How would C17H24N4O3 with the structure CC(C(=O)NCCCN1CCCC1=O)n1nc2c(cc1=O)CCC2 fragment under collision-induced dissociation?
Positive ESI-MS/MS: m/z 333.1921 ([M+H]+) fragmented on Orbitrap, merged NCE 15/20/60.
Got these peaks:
137.0705 3 C7H9N2O+
143.1178 13 C7H15N2O+
163.0862 100 C9H11N2O+
191.0814 85 C10H11N2O2+
333.1922 4 C17H25N4O3+
